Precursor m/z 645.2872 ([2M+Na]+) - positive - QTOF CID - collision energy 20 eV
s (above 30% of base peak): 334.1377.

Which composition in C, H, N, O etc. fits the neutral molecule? C14H21N3O5
Q: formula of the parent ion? C28H42N6NaO10+
Annotate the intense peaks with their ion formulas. 334.1377 C14H21N3NaO5+
